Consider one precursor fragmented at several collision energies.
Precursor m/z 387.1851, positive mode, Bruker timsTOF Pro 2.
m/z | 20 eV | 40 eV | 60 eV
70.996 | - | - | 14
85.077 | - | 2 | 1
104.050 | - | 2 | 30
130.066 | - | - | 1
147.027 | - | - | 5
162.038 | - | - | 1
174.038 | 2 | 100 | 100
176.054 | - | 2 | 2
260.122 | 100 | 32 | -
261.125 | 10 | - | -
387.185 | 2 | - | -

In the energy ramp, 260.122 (C14H18N3S+) starts as the base peak and 174.038 (C10H8NS+) ends as it.
- Precursor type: [M+H]+
- Propose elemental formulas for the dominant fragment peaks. 260.122 C14H18N3S+, 174.038 C10H8NS+
- Which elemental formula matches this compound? C20H26N4O2S
- Candidate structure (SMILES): O=C(NC1CCCOC1)N1CCN(Cc2csc(-c3ccccc3)n2)CC1
